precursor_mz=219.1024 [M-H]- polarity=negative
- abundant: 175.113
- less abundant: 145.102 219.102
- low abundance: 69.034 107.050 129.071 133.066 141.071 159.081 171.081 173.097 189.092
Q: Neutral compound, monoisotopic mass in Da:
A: 220.1099
Q: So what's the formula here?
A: C13H16O3
Q: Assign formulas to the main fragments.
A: 175.113 C12H15O-; 145.102 C11H13-
Q: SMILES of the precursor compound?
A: Cc1ccccc1C1(C(=O)O)CCOCC1
Q: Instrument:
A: Orbitrap ID-X
Q: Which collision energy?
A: NCE 15
